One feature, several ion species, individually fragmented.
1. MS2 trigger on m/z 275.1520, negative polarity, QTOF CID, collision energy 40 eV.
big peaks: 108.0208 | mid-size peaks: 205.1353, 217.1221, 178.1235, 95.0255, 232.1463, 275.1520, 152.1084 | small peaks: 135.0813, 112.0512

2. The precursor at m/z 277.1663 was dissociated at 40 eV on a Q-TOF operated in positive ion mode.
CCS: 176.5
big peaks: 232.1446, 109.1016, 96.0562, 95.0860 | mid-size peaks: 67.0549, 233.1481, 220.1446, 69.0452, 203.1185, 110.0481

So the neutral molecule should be 276.1593 from 275.1520 as [M-H]-; 276.1590 from 277.1663 as [M+H]+.
Neutral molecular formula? C14H20N4O2
What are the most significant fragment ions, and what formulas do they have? from the [M+H]+ precursor, 232.1446 C13H18N3O+, 109.1016 C8H13+, 96.0562 C4H6N3+, 95.0860 C7H11+, 67.0549 C5H7+
Molecular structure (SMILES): NC(=O)Cn1cc(NC(=O)CC2CC3CCC2C3)cn1
